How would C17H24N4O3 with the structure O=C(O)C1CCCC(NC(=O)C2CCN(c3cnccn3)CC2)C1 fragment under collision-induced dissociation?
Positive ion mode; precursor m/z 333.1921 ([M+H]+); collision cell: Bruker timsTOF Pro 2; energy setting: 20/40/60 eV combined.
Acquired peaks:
Ion m/z: 333.1930; 190.0983; 108.0560; 162.1033; 134.0722; 172.0876; 81.0702; 79.0296; 160.0876; 189.1140
rel. int.: 100; 51; 37; 27; 12; 4; 2; 2; 2; 2
ion: C17H25N4O3+; C10H12N3O+; C5H6N3+; C9H12N3+; C7H8N3+; C10H10N3+; C6H9+; C4H3N2+; C9H10N3+; C10H13N4+
CCS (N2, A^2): 180.1
